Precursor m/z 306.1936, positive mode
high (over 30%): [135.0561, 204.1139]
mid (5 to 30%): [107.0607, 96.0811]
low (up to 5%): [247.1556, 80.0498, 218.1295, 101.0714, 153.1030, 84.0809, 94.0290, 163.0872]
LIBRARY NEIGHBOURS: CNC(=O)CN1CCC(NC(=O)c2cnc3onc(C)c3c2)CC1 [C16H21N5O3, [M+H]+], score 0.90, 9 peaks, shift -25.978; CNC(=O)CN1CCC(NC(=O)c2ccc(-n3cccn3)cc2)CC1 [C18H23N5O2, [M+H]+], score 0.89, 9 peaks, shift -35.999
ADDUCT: [M+H]+
NEUTRAL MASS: 305.1852
FORMULA: C15H23N5O2
RDBE: 7
SMILES: CNC(=O)CN1CCC(NC(=O)c2cnc(C)nc2C)CC1
INSTRUMENT: Bruker timsTOF Pro 2
COLLISION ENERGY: 40 eV
